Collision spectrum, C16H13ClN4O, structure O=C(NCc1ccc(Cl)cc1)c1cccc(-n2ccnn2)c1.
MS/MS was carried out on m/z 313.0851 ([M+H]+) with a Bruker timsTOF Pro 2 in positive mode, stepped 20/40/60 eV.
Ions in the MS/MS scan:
(89.0391, 122)|(116.0500, 47)|(124.0513, 265)|(125.0159, 810)|(145.0640, 143)|(313.0857, 999)
Ion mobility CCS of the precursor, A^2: 187.8
